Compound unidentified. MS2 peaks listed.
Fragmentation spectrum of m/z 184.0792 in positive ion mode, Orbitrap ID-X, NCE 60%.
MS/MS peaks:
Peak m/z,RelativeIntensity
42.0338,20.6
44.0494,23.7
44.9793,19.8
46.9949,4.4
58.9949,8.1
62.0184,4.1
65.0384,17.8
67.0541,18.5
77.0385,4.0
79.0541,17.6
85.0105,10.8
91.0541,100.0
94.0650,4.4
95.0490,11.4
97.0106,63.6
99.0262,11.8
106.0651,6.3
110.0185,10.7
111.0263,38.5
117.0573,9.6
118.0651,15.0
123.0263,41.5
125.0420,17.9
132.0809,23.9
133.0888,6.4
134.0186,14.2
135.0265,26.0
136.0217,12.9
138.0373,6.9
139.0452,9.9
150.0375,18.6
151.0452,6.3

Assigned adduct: [M+H]+. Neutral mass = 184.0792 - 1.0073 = 183.0719 Da.
We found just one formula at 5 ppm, C9H13NOS, with +0.8 ppm error and RDBE 4.
Fragment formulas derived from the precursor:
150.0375 C8H8NS+, loss of CH6O
135.0265 C8H7S+, loss of CH7NO
134.0186 C8H6S+, loss of CH8NO
125.0420 C7H9S+, loss of C2H5NO
123.0263 C7H7S+, loss of C2H7NO
111.0263 C6H7S+, loss of C3H7NO
97.0106 C5H5S+, loss of C4H9NO
44.0494 C2H6N+, loss of C7H8OS
42.0338 C2H4N+, loss of C7H10OS
Substructure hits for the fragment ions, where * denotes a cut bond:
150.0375 *Cc1ccsc1C(*)CNC
111.0263 *CCc1ccsc1*
97.0106 *Cc1ccsc1*
Identified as Ulotaront (C9H13NOS); SMILES: CNCC1OCCc2ccsc21
